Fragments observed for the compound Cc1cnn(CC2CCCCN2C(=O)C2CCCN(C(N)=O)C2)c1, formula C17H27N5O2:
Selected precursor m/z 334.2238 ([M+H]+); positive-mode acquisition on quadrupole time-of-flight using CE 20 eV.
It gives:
# +++ [>30%]
252.171 / 291.218 / 334.225
# ++ [5-30%]
98.097 / 180.151 / 206.129 / 209.166 / 317.198
Ion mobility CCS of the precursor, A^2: 174.9
